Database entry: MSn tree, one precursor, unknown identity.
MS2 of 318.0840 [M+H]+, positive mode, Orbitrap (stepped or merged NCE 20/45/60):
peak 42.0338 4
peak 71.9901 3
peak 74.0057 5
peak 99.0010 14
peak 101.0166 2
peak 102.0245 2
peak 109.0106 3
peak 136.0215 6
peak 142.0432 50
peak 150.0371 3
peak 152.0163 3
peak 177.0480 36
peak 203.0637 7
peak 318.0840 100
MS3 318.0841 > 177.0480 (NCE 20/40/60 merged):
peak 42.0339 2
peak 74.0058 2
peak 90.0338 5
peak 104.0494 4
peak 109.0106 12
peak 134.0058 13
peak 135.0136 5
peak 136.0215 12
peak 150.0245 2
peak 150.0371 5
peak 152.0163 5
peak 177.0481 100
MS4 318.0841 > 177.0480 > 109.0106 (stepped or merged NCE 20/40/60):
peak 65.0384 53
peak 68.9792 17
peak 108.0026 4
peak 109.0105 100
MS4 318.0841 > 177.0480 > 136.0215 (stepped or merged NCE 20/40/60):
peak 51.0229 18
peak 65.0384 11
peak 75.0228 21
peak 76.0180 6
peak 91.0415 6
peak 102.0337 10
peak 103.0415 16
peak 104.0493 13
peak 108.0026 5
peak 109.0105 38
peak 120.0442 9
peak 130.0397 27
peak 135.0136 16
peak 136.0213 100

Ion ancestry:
C14H16N5S2+ -(C5H7N3S)-> C9H9N2S+ -(C2H3N)-> C7H6NS+
Question: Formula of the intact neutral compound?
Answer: C14H15N5S2
Question: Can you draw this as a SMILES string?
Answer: Cc1nnc(N2CCN(c3nsc4ccccc34)CC2)s1
Question: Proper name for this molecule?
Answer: 3-[4-(5-methyl-1,3,4-thiadiazol-2-yl)piperazin-1-yl]-1,2-benzothiazole
